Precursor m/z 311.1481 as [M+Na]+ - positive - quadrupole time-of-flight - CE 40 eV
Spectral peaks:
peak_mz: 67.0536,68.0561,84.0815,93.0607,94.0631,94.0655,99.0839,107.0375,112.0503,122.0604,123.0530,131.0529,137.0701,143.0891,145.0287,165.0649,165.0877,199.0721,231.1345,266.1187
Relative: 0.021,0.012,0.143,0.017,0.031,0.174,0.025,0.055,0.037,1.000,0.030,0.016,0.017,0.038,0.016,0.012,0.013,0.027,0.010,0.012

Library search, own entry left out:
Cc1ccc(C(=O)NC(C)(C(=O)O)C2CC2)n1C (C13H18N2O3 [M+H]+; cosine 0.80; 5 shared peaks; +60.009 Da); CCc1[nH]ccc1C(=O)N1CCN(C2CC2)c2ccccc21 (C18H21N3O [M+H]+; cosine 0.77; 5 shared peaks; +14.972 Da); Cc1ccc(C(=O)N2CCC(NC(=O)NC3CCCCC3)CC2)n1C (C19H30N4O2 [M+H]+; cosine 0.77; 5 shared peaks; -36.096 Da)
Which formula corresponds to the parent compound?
C15H20N4O2
Identify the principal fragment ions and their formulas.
122.0604 C7H8NO+; 94.0655 C6H8N+; 84.0815 C5H10N+
What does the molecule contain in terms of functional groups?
amide
Tentative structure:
CCc1[nH]ccc1C(=O)NC(C)(c1noc(C)n1)C1CC1
